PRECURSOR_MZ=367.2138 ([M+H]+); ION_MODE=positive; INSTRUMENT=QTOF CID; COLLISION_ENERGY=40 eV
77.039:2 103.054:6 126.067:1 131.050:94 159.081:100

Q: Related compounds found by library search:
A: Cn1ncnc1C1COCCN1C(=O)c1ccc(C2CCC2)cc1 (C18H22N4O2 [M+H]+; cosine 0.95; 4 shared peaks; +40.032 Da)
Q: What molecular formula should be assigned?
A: C21H26N4O2
Q: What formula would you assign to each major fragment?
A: 159.081 C11H11O+; 131.050 C9H7O+; 103.054 C8H7+
Q: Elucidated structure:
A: COc1ccnc(NC2CCN(C(=O)c3ccc(C4CCC4)cc3)CC2)n1
